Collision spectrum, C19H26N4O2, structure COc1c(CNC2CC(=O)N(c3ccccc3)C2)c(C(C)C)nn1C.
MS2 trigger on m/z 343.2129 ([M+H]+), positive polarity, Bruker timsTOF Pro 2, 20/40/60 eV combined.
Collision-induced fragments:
strong (>30%): 167.1185 343.2134 155.1186
medium (5-30%): 137.0715 152.0949 113.0715 160.0763
weak (<5%): 125.0716
CCS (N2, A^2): 175.6
